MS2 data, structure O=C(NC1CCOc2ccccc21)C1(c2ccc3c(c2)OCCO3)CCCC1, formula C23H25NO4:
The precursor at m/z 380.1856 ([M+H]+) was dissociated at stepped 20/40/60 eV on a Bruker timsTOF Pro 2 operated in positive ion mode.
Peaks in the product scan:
77.0393:5 / 79.0548:6 / 103.0548:5 / 105.0706:51 / 133.0656:100 / 149.0605:26 / 203.1075:59 / 248.1291:54 / 380.1862:9
